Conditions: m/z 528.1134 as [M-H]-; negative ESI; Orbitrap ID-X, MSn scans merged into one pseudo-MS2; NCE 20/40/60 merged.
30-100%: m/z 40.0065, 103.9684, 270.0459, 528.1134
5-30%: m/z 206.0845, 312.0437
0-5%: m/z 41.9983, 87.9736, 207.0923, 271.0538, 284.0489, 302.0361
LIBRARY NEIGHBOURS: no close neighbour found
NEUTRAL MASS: 529.1227
CANDIDATE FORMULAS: C16H28ClF3N3O9P (+0.6 ppm), C23H25ClN7O2PS (-1.9 ppm), C12H27ClF6N7O3PS (-3.7 ppm), C29H24ClN3O3S (-3.8 ppm), C30H24FNO3S2 (+4.7 ppm); 267 CHNOPSFCl formulas within 5 ppm
FORMULA: C29H24ClN3O3S
FRAGMENTS: 103.9684 CN2O2S-, 41.9983 CNO-, 40.0065 CN2-
RDBE: 19
SMILES: Cc1ccc(CN(Cc2ccc(-c3ccccc3S(=O)(=O)NC#N)cc2)C(=O)c2ccccc2Cl)cc1
